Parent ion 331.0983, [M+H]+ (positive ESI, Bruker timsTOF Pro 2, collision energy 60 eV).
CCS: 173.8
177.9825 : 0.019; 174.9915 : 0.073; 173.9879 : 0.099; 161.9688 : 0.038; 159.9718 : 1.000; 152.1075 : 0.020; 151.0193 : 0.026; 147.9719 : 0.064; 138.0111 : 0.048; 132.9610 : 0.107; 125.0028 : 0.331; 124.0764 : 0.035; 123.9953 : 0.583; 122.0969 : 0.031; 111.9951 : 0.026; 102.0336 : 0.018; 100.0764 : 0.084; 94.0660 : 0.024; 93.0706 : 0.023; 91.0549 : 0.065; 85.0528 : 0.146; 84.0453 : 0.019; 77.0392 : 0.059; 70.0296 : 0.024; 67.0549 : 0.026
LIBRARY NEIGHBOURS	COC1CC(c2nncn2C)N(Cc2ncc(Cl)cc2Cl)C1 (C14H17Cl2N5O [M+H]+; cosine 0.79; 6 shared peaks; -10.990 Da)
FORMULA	C15H20Cl2N2O2
FRAGMENTS	173.9879 C7H6Cl2N+; 159.9718 C6H4Cl2N+; 123.9953 C6H3ClN+; 100.0764 C5H10NO+; 85.0528 C4H7NO+
DIAGNOSTIC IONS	100.0764 = methylene-morpholinium
SMILES	OC1CCCC1C1COCCN1Cc1ncc(Cl)cc1Cl
